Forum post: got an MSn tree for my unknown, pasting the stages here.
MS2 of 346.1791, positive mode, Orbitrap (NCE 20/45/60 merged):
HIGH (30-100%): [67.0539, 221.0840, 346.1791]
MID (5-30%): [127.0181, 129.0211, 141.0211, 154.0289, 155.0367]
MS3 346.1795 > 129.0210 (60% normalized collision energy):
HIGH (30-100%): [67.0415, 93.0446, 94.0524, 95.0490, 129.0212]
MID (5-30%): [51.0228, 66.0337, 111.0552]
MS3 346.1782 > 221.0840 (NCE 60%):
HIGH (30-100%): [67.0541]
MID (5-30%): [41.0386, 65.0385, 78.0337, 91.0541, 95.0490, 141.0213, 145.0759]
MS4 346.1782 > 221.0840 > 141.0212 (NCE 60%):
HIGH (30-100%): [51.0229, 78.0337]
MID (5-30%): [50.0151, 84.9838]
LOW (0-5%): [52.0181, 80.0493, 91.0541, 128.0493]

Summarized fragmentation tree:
C18H25ClN5+ -(C13H19N3)-> C5H6ClN2+
C18H25ClN5+ -(C6H11N3)-> C12H14ClN2+ -(C6H8)-> C6H6ClN2+
adduct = [M+H]+
formula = C18H24ClN5
smiles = c1c(C(C)(C)C)nnn1C1CC2CCC(C1)N2c1ccncc1Cl
